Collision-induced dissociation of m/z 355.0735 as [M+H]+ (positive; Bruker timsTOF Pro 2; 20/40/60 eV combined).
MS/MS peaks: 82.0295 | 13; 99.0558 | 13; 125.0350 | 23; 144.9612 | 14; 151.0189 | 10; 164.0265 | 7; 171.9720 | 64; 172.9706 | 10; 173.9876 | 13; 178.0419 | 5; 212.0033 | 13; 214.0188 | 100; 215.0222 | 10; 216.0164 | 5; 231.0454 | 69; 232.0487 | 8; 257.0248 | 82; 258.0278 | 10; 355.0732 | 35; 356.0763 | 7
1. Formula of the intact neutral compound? C15H16Cl2N4O2
2. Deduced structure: Cc1cc(NC(=O)NC2CCN(c3ccc(Cl)cc3Cl)C2)on1
